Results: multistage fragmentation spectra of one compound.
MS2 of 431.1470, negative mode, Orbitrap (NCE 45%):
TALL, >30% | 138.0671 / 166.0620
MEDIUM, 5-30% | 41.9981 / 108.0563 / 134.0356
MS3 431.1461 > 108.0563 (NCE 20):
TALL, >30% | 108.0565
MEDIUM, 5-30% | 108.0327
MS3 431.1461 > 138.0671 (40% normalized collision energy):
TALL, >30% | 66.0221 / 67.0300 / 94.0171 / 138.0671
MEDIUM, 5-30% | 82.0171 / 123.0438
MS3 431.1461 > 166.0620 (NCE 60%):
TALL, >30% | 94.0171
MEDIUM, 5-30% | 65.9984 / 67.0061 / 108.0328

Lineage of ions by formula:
C22H19N6O4- -(C17H13N3O4)-> C5H6N3-
C22H19N6O4- -(C16H11N3O3)-> C6H8N3O-
C22H19N6O4- -(C15H11N3O2)-> C7H8N3O2-
1. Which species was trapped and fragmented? [M-H]-
2. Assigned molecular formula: C22H20N6O4
3. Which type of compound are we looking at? Organic oxygen compounds > Organooxygen compounds > Ethers
4. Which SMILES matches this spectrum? c1nc(NC(=O)c2cc(Oc3cnc(C(=O)N(C)C)nc3)c3cc(C)oc3c2)cnc1C
